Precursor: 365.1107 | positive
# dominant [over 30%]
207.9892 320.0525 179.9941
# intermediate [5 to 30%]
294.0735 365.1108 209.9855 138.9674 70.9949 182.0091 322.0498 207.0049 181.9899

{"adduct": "[M+H]+", "formula": "C16H20N4O2S2", "precursor_ion": "C16H21N4O2S2+", "groups": "amide; urea; pyrrolidine; thiophene; thiazole", "smiles": "CCNC(=O)N1CCC(NC(=O)c2sc(-c3ccsc3)nc2C)C1", "name": "N-[1-(ethylcarbamoyl)pyrrolidin-3-yl]-4-methyl-2-(thiophen-3-yl)-1,3-thiazole-5-carboxamide", "instrument": "Bruker timsTOF Pro 2", "collision_energy": "stepped 20/40/60 eV", "ccs": "189.7"}
